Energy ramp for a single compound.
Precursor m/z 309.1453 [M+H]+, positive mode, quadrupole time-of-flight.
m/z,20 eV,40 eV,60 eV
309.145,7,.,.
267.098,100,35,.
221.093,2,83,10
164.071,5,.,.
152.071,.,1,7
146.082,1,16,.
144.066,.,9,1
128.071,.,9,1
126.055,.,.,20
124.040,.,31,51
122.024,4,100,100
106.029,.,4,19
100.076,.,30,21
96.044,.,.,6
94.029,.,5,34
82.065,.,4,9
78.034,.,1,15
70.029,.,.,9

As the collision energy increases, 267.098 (C12H15N2O5+) gives way to 122.024 (C6H4NO2+) as the dominant ion.
{"fragments": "267.098 C12H15N2O5+; 221.093 C11H13N2O3+; 146.082 C6H12NO3+; 126.055 C6H8NO2+; 124.040 C6H6NO2+; 122.024 C6H4NO2+; 106.029 C6H4NO+; 100.076 C5H10NO+", "formula": "C15H20N2O5", "smiles": "CC(C)Oc1ccc(C(=O)N2CCCC(O)(C(=O)O)C2)cn1", "name": "3-hydroxy-1-[6-(propan-2-yloxy)pyridine-3-carbonyl]piperidine-3-carboxylic acid"}
